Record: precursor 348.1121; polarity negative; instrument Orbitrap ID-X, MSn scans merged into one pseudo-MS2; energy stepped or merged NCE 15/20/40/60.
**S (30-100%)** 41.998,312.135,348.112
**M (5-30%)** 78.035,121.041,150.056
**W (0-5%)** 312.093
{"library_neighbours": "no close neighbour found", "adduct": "[M+Cl]-", "formula": "C17H19N3O3", "fragments": "312.135 C17H18N3O3-; 150.056 C8H8NO2-; 121.041 C6H5N2O-; 78.035 C5H4N-; 41.998 CNO-", "neutral_losses": "ClH (hydrogen chloride) to 312.135", "smiles": "COc1cccc(C(=O)NCCCNC(=O)c2ccncc2)c1"}
